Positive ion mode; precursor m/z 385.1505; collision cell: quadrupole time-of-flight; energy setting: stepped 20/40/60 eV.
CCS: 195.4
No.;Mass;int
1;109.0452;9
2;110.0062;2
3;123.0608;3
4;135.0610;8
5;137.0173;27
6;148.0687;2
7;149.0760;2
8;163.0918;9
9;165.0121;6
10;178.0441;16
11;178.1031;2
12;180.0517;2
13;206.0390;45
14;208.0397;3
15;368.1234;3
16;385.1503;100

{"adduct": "[M+H]+", "formula": "C20H21FN4OS", "smiles": "Cc1nc(N)c2c(C)c(C(=O)N3CCC(C)(c4cccc(F)c4)C3)sc2n1"}
